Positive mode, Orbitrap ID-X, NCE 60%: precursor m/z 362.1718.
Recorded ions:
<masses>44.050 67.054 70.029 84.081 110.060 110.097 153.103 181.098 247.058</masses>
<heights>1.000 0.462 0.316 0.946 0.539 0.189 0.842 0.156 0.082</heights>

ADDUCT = [M+H]+
PRECURSOR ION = C18H24N3O5+
FORMULA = C18H23N3O5
SMILES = COc1ccc(NC(=O)C(C)N2C(=O)NC3(CCCC3)C2=O)cc1OC
